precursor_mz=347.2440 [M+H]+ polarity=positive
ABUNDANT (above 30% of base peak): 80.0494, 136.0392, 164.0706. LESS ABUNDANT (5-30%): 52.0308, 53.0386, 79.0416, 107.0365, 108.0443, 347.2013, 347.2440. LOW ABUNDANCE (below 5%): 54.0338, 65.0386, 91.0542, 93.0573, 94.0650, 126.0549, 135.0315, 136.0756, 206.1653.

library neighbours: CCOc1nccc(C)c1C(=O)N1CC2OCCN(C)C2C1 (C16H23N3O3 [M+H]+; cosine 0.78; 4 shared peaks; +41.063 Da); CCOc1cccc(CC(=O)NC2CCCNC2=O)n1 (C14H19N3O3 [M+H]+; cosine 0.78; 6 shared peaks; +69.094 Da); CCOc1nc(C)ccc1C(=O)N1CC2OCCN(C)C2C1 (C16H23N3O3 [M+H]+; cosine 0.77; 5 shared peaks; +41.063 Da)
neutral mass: 346.2369
formula: C19H30N4O2
precursor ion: C19H31N4O2+
fragments: 164.0706 C9H10NO2+, 136.0392 C7H6NO2+, 108.0443 C6H6NO+, 80.0494 C5H6N+, 53.0386 C4H5+
groups: amide; tertiary amine; aniline nitrogen; benzene ring; piperidine; piperazine
smiles: CCOc1cc(C(=O)N2CCC(N3CCN(C)CC3)CC2)ccc1N
instrument: Orbitrap ID-X, MSn scans merged into one pseudo-MS2
collision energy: stepped or merged NCE 20/30/40/45/60
